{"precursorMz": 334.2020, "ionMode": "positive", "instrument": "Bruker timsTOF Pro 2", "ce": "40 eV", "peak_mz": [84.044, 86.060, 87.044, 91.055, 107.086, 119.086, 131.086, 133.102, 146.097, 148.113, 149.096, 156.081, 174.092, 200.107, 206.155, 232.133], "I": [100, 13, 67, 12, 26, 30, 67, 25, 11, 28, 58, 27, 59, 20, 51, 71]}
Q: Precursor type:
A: [M+H]+
Q: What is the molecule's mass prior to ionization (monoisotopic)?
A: 333.1940
Q: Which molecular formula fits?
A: C19H27NO4
Q: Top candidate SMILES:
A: Cc1ccc(C)c(C2CN(C(=O)CC3OCCCO3)C(C)CO2)c1
Q: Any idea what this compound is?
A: 1-[2-(2,5-dimethylphenyl)-5-methylmorpholin-4-yl]-2-(1,3-dioxan-2-yl)ethan-1-one
